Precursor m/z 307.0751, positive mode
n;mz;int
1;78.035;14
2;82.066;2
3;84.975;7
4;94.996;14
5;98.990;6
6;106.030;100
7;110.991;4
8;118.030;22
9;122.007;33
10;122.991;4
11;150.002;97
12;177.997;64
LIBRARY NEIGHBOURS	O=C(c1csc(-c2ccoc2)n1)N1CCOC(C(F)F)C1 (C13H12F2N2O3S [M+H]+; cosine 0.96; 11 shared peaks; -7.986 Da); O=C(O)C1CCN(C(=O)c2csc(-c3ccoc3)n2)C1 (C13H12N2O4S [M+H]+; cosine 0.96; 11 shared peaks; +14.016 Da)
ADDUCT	[M+H]+
FORMULA	C14H14N2O4S
PRECURSOR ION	C14H15N2O4S+
FRAGMENTS	177.997 C8H4NO2S+; 150.002 C7H4NOS+; 122.007 C6H4NS+
GROUPS	carboxylic acid, amide, pyrrolidine, furan, thiazole
SMILES	CC1(C(=O)O)CCN(C(=O)c2csc(-c3ccoc3)n2)C1
INSTRUMENT	Bruker timsTOF Pro 2
COLLISION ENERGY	60 eV
CCS	245.7
